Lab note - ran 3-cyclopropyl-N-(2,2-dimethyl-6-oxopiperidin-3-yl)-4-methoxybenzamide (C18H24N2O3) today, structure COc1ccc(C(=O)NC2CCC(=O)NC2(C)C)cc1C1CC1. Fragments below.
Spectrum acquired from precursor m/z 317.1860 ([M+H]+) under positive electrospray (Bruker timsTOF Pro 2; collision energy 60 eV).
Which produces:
77.039: 163, 78.046: 220, 91.054: 883, 103.055: 275, 104.062: 585, 115.055: 999
117.069: 163, 128.062: 65, 131.050: 497, 132.057: 499, 147.081: 87, 175.076: 345
